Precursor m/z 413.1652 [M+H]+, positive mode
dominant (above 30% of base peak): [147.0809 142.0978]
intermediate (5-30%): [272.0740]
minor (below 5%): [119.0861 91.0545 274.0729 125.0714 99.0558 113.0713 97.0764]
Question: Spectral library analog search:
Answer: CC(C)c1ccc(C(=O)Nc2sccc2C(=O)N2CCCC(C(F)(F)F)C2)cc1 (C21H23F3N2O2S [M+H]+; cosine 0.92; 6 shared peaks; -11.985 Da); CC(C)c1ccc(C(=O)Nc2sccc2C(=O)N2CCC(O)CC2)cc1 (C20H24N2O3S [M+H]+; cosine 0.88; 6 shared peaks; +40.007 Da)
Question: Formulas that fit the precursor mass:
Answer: C18H25FN4O4S (-0.3 ppm), C21H24N4O3S (+2.5 ppm), C17H30ClFN2O4S (-4.8 ppm), C15H25N8O2PS (+5.0 ppm); 156 CHNOPSFCl formulas within 10 ppm
Question: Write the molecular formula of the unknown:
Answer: C21H24N4O3S
Question: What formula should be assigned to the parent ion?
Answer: C21H25N4O3S+
Question: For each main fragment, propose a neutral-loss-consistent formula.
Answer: 272.0740 C15H14NO2S+; 147.0809 C10H11O+; 142.0978 C6H12N3O+; 119.0861 C9H11+; 91.0545 C7H7+
Question: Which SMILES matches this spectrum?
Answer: CC(C)c1ccc(C(=O)Nc2sccc2C(=O)N2CCN3C(=O)NCC3C2)cc1
Question: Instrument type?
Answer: Bruker timsTOF Pro 2
Question: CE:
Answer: 40 eV
Question: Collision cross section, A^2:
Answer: 195.5
